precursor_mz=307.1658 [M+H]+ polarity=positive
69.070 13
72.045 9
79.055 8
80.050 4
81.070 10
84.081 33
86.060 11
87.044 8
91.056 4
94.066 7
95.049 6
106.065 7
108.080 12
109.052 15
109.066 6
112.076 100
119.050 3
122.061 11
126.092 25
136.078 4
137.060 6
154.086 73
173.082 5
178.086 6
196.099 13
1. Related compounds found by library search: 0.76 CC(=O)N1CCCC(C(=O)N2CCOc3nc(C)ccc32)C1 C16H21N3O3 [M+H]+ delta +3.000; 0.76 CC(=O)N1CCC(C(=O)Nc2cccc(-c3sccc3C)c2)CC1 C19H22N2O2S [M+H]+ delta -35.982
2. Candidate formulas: C16H22N2O4 (+1.8 ppm), C14H24F2N2OS (+2.6 ppm), C14H27O5P (-3.6 ppm), C7H21F3N8S (+7.6 ppm); 25 CHNOPSFCl formulas within 10 ppm
3. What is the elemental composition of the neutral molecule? C16H22N2O4
4. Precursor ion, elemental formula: C16H23N2O4+
5. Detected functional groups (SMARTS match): amide; lactam; morpholine; furan
6. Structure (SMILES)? O=C1CCCCC(CC(=O)N2CCOC(c3ccco3)C2)N1
7. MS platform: Bruker timsTOF Pro 2
8. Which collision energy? 40 eV
9. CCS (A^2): 173.9
